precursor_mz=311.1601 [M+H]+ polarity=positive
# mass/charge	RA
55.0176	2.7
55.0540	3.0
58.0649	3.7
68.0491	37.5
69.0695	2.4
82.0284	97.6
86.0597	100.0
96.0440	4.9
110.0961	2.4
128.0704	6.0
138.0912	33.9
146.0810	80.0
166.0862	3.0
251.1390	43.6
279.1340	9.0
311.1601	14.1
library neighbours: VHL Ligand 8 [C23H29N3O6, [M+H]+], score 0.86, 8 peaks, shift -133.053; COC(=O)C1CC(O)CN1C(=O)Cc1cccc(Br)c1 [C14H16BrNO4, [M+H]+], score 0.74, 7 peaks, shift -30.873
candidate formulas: C15H22N2O5 (-0.2 ppm), C15H28ClFOS (-1.7 ppm), C12H23FN2O6 (-3.8 ppm), C16H23FN2OS (+4.2 ppm); 14 CHNOPSFCl formulas within 5 ppm
formula: C15H22N2O5
precursor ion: C15H23N2O5+
fragments: 279.1340 C14H19N2O4+; 251.1390 C13H19N2O3+; 146.0810 C6H12NO3+; 138.0912 C8H12NO+; 128.0704 C6H10NO2+; 86.0597 C4H8NO+; 82.0284 C4H4NO+; 68.0491 C4H6N+
groups: ester; amide; alcohol; methoxy; pyrrolidine
smiles: COC(=O)C1CC(O)CN1C(=O)C(c1cc(C)no1)C(C)C
instrument: Orbitrap ID-X
collision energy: merged NCE 20/30/60
